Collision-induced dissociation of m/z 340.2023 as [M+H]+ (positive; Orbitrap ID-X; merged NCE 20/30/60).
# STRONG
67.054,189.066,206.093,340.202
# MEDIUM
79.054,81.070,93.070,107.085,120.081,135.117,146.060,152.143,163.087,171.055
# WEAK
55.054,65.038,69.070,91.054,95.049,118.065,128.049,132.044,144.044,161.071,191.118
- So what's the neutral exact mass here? 339.1947
- Predicted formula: C20H25N3O2
- Fragment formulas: 206.093 C10H12N3O2+, 189.066 C10H9N2O2+, 146.060 C9H8NO+, 135.117 C10H15+, 67.054 C5H7+
- Key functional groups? lactam; urea; benzene ring
- Structure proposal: O=C(Nc1ccc2c(c1)C(=O)NCC2)NC1CC2CC1C1CCCC21
